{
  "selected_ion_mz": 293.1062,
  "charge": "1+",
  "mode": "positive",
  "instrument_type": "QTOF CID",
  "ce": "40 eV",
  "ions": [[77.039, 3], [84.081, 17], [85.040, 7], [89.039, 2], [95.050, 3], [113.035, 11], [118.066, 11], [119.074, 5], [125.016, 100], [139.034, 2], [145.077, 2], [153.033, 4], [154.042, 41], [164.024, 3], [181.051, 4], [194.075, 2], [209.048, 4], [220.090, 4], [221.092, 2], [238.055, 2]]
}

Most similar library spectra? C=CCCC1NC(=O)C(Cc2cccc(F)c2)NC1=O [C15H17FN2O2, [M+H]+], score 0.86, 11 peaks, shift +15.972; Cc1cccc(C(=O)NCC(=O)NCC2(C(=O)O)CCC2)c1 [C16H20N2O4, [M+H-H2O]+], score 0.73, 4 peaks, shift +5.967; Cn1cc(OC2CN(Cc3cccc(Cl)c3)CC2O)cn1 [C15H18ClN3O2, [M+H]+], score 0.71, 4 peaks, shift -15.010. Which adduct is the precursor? [M+H]+. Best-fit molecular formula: C15H17ClN2O2. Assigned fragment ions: 220.090 C13H15ClN+; 154.042 C8H9ClN+; 125.016 C7H6Cl+; 119.074 C8H9N+; 118.066 C8H8N+; 113.035 C4H5N2O2+; 85.040 C3H5N2O+; 84.081 C5H10N+. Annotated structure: O=C1NC(CC2CC2)C(=O)NC1Cc1ccccc1Cl.
